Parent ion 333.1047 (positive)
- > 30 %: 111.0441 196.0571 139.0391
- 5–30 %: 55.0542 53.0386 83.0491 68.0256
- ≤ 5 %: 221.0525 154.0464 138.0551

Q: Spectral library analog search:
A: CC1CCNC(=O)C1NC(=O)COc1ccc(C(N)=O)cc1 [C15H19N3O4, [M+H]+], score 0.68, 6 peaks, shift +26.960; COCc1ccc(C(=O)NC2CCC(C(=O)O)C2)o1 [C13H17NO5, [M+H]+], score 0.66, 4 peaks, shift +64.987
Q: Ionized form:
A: [M+H]+
Q: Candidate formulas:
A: C17H14F2N2O3 (+0.5 ppm), C13H21N2O4PS (+4.4 ppm), C16H19ClF2O3 (-5.0 ppm); 41 CHNOPSFCl formulas within 5 ppm
Q: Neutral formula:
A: C17H14F2N2O3
Q: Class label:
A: Quinolines and derivatives / Haloquinolines
Q: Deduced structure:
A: COCc1ccc(C(=O)Nc2cc(C)nc3c(F)cc(F)cc23)o1
Q: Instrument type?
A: Orbitrap ID-X
Q: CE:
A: NCE 60%
